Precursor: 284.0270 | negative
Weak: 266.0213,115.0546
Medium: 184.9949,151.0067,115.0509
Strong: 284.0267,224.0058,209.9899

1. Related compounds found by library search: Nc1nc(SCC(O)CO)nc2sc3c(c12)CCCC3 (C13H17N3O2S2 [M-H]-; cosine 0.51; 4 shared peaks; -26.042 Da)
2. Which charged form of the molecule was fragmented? [M-H]-
3. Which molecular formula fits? C11H12ClN3O2S
4. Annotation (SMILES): OCC(O)CNc1nnc(-c2ccccc2Cl)s1
5. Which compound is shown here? 3-{[5-(2-chlorophenyl)-1,3,4-thiadiazol-2-yl]amino}propane-1,2-diol
6. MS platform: Bruker timsTOF Pro 2
7. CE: 20 eV
8. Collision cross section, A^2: 162.7
